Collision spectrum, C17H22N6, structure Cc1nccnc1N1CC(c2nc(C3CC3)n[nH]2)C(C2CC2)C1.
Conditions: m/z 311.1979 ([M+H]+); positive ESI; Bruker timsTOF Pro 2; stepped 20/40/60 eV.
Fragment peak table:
| mz | Height % | assignment |
| --- | --- | --- |
| 93.045 | 4.9 | C5H5N2+ |
| 95.061 | 7.6 | C5H7N2+ |
| 110.072 | 6.6 | C5H8N3+ |
| 122.072 | 10.0 | C6H8N3+ |
| 123.080 | 2.4 | C6H9N3+ |
| 134.071 | 2.1 | C7H8N3+ |
| 136.087 | 6.5 | C7H10N3+ |
| 148.088 | 6.5 | C8H10N3+ |
| 160.088 | 11.9 | C9H10N3+ |
| 174.103 | 5.5 | C10H12N3+ |
| 175.099 | 2.3 | C9H11N4+ |
| 188.119 | 3.5 | C11H14N3+ |
| 190.134 | 31.5 | C11H16N3+ |
| 202.135 | 12.1 | C12H16N3+ |
| 217.145 | 2.9 | C12H17N4+ |
| 311.199 | 100.0 | C17H23N6+ |
